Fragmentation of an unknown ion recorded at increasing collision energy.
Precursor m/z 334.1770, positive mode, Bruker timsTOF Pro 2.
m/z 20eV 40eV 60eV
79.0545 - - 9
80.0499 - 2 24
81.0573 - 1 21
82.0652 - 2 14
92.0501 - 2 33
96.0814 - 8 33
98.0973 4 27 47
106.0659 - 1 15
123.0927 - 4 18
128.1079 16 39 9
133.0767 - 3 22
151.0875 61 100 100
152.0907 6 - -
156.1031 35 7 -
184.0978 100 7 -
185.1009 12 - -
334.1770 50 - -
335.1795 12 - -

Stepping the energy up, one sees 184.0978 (C9H14NO3+) lose its lead to 151.0875 (C8H11N2O+).
Adduct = [M+H]+
Fragments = 184.0978 C9H14NO3+; 156.1031 C8H14NO2+; 151.0875 C8H11N2O+; 133.0767 C8H9N2+; 128.1079 C7H14NO+; 123.0927 C7H11N2+; 106.0659 C7H8N+; 98.0973 C6H12N+
Formula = C17H23N3O4
Smiles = COC1CCCCN(CC(=O)N2CCOc3ncc(C)cc32)C1=O
